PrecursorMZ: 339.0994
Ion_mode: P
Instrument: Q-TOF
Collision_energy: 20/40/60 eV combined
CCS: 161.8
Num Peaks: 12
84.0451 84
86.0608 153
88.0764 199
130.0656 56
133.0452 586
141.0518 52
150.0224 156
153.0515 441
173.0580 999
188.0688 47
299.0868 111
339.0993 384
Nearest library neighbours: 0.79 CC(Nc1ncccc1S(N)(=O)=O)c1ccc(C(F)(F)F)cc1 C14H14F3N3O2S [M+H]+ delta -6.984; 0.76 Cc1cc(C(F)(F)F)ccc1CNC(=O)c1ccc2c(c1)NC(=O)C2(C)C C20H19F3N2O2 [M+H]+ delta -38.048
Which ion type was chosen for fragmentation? [M+H]+
Provide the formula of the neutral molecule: C13H17F3N2O3S
For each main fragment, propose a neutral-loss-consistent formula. 173.0580 C9H8F3+, 153.0515 C9H7F2+, 150.0224 C4H8NO3S+, 133.0452 C9H6F+, 88.0764 C4H10NO+
Molecular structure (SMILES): O=S(=O)(NCCc1ccc(C(F)(F)F)cc1)N1CCOCC1
